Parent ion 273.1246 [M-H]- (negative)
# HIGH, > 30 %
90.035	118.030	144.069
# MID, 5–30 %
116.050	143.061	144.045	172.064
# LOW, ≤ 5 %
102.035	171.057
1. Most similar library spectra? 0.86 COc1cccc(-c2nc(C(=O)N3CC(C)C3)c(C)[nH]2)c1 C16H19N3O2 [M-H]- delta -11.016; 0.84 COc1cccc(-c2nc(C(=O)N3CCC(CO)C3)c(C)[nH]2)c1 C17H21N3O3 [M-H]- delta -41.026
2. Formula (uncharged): C15H18N2O3
3. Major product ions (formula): 172.064 C10H8N2O-; 144.069 C9H8N2-; 143.061 C9H7N2-
4. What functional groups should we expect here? ester, methoxy, benzene ring, imidazole
5. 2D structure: CCCOC(=O)c1nc(-c2cccc(OC)c2)[nH]c1C
6. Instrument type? Bruker timsTOF Pro 2
7. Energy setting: 60 eV
8. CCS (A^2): 170.9
